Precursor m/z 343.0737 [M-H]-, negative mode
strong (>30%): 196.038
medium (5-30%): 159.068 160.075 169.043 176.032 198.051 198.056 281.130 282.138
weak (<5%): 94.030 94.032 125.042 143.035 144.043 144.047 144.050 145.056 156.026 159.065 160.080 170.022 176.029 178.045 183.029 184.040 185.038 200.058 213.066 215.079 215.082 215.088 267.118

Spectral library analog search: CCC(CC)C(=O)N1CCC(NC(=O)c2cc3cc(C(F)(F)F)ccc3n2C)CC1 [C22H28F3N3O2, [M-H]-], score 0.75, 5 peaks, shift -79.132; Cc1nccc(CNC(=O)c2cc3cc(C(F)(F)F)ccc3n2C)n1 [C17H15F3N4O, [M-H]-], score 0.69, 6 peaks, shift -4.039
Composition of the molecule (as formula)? C15H15F3N2O2S
Annotated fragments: 196.038 C10H5F3N-, 176.032 C10H4F2N-, 160.075 C10H10NO-
List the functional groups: amide; benzene ring; indole; trifluoromethyl
Best-matching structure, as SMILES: Cn1c(C(=O)NC2CCS(=O)C2)cc2cc(C(F)(F)F)ccc21
Instrument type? Bruker timsTOF Pro 2
Collision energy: 60 eV
Collision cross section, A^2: 178.9
